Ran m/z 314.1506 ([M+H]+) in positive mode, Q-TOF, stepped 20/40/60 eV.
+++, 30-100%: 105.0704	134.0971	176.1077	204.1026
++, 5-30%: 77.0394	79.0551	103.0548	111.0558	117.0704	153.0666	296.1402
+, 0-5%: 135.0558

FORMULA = C17H19N3O3
FRAGMENTS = 204.1026 C12H14NO2+; 176.1077 C11H14NO+; 153.0666 C7H9N2O2+; 134.0971 C9H12N+; 111.0558 C5H7N2O+; 105.0704 C8H9+; 103.0548 C8H7+; 79.0551 C6H7+
DIAGNOSTIC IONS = 77.0394 = phenyl
SMILES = CC(=O)N(CCc1ccccc1)CC(=O)Nc1ncccc1O
